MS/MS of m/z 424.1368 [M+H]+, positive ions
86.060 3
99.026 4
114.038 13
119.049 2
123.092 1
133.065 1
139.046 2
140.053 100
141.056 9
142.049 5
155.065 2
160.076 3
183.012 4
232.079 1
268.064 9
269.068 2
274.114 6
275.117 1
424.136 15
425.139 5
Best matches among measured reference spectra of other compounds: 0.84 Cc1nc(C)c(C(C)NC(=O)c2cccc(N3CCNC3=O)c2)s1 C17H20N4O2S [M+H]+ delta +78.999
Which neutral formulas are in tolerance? C11H25Cl2F2N9S (-0.8 ppm), C19H25N3O4S2 (+2.1 ppm), C12H22FN9O3S2 (+5.7 ppm); 188 CHNOPSFCl formulas within 10 ppm
Neutral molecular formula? C19H25N3O4S2
Q: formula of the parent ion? C19H26N3O4S2+
Label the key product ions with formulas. 268.064 C12H14NO4S+; 140.053 C7H10NS+; 114.038 C5H8NS+
Connectivity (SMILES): Cc1nc(C)c(C(C)NC(=O)c2cc(S(=O)(=O)N3CCOCC3)ccc2C)s1
Which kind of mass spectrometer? Bruker timsTOF Pro 2
CE: 40 eV
Collision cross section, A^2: 192.0
